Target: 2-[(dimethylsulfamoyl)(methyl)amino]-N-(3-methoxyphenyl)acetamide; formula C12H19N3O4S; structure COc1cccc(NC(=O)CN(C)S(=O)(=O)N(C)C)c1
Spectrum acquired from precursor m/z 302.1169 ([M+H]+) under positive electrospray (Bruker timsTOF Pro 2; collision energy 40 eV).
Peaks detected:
**Abundant, > 30 %** 77.039 [C6H5+],95.049 [C6H7O+],107.049 [C7H7O+],108.012 [C2H6NO2S+],122.060 [C7H8NO+],136.076 [C8H10NO+],150.055 [C8H8NO2+],168.012
**Less abundant, 5–30 %** 92.025,106.066 [C7H8N+],107.037 [C6H5NO+],162.055 [C9H8NO2+],186.022
Ion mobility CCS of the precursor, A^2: 166.7
